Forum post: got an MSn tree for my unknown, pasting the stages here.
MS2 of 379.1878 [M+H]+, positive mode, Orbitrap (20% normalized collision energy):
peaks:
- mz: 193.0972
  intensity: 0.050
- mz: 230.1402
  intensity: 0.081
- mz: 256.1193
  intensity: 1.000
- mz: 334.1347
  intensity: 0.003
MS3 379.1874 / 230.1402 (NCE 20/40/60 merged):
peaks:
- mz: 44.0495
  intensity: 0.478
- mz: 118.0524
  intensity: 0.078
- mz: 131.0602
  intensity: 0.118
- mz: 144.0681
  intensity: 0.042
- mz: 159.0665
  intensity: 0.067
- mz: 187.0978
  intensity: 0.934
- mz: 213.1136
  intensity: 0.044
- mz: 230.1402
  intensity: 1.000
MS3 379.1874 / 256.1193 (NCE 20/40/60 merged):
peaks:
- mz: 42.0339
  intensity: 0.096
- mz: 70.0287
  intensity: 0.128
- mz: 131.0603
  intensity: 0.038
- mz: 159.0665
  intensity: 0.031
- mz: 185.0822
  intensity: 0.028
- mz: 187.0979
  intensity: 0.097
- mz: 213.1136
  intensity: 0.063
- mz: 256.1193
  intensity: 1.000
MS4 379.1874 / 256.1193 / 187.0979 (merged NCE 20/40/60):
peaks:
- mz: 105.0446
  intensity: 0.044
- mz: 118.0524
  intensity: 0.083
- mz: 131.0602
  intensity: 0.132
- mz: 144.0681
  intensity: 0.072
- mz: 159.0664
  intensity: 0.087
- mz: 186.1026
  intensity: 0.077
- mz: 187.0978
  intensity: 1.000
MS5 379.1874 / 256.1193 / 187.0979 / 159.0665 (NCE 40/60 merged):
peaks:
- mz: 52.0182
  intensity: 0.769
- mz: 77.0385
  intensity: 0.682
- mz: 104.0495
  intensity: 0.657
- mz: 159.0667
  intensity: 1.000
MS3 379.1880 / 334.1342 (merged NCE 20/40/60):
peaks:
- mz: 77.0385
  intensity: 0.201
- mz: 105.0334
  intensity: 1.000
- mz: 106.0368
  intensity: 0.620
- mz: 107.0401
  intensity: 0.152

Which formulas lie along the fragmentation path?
C20H23N6O2+, minus C8H7NO2 gives C12H16N5+
C20H23N6O2+, minus C7H9NO gives C13H14N5O+, minus C3H3NO gives C10H11N4+, minus C2H4 gives C8H7N4+
1. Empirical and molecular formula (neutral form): C20H22N6O2
2. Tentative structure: COc1ccccc1NC(=O)NCCn1nc(-c2cnccn2)cc1C1CC1
